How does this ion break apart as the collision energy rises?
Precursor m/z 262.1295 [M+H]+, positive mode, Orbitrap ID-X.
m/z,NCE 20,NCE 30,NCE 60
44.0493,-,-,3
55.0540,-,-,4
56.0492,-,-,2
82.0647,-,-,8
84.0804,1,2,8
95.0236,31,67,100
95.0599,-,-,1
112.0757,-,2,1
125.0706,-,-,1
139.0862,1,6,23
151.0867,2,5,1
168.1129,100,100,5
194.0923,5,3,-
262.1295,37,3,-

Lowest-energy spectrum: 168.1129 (C8H14N3O+) on top. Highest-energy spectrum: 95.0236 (C4H3N2O+) on top.
Product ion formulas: 168.1129 C8H14N3O+; 139.0862 C7H11N2O+; 95.0236 C4H3N2O+
Which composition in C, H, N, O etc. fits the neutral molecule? C12H15N5O2
Structural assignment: Cc1noc(C2CCCN(C(=O)c3cn[nH]c3)C2)n1
